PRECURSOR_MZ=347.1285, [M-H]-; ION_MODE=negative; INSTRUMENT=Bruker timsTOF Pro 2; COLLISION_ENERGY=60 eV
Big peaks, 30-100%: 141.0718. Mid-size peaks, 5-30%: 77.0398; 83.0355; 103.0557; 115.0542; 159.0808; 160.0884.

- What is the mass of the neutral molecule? 348.1353
- Formula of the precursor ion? C17H20ClN4O2-
- Fragmentation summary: 141.0718 C11H9-; 115.0542 C9H7-; 103.0557 C8H7-
- Formula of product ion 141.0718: C11H9-
- Neutral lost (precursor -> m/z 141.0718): C6H11ClN4O2
- What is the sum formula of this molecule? C17H21ClN4O2
- DBE: 9
- Groups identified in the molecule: amide; benzene ring; aryl chloride
- Identify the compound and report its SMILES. CC(C)n1ncnc1NC(=O)C1(c2ccccc2Cl)CCOCC1
